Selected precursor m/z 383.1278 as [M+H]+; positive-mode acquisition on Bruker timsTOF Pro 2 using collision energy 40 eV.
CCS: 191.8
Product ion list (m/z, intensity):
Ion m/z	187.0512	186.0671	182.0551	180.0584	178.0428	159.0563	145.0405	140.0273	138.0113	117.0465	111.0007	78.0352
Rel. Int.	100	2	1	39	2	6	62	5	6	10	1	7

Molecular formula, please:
C20H19ClN4O2
Propose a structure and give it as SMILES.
Cc1onc(-c2ccccn2)c1C(=O)NC1CCN(c2cccc(Cl)c2)C1
Compound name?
N-[1-(3-chlorophenyl)pyrrolidin-3-yl]-5-methyl-3-(pyridin-2-yl)-1,2-oxazole-4-carboxamide
